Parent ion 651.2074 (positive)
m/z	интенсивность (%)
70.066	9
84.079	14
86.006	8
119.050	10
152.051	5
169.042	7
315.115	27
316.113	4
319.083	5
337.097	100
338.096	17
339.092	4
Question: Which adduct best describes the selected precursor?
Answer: [2M+Na]+
Question: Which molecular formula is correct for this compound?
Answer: C17H18N2O2S
Question: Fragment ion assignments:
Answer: 119.050 C8H7O+, 84.079 C5H10N+, 70.066 C4H8N+
Question: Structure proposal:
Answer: O=C(C1Cc2ccccc2O1)N1CCCCC1c1nccs1
Question: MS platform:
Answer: Bruker timsTOF Pro 2
Question: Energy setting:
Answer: 60 eV
Question: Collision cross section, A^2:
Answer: 243.3
